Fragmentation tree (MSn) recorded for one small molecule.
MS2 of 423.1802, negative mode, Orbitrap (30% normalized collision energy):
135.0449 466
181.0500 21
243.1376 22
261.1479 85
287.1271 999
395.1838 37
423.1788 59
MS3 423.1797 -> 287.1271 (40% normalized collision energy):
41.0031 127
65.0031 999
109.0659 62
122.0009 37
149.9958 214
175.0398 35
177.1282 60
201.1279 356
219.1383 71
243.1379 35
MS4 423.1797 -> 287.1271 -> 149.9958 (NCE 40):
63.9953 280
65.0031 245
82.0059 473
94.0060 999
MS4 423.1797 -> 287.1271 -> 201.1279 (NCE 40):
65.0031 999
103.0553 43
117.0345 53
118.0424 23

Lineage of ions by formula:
C25H27O6- -(C8H8O2)-> C17H19O4- -(C10H17)-> C7H2O4-
C25H27O6- -(C8H8O2)-> C17H19O4- -(C3H2O3)-> C14H17O-
What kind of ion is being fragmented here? [M-H]-. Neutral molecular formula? C25H28O6. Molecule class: Flavonoids / Flavans. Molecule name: Nymphaeol a. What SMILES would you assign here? CC(C)=CCCC(C)=CCc1c(O)cc2c(c1O)C(=O)CC(c1ccc(O)c(O)c1)O2. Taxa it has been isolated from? Paulownia tomentosa, Schizolaena hystrix and 2 more.
